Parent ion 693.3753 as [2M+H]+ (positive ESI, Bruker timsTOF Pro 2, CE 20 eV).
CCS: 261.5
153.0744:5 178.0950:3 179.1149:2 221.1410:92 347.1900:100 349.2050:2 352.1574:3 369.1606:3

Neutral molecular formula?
C18H26N4OS
Which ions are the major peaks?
347.1900 C18H27N4OS+; 221.1410 C11H17N4O+; 153.0744 C9H13S+
Best-matching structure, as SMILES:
CCc1sc(C(C)NC(=O)N2CCCc3c(cnn3C)C2)cc1C
Name:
N-[1-(5-ethyl-4-methylthiophen-2-yl)ethyl]-1-methyl-1H,4H,5H,6H,7H,8H-pyrazolo[4,3-c]azepine-5-carboxamide
